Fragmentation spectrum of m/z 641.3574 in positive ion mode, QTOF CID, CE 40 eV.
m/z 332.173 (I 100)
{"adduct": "[2M+Na]+", "neutral_mass": "309.1841", "formula": "C19H23N3O", "fragments": "332.173 C19H23N3NaO+"}
